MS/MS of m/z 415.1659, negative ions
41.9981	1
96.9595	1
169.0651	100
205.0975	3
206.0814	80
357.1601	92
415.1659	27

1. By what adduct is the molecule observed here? [M-H]-
2. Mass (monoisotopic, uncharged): 416.1736
3. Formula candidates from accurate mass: C25H24N2O4 (-1.0 ppm), C19H25N6O3P (+1.4 ppm), C18H21F5N6 (-3.9 ppm); 73 CHNOPSFCl formulas within 5 ppm
4. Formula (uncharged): C25H24N2O4
5. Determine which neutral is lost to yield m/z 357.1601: C2H2O2
6. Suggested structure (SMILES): O=C(COc1ccc(-c2ccccc2)cc1)Nc1ccc(C(=O)N2CCOCC2)cc1
7. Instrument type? Orbitrap ID-X
8. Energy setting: NCE 30%
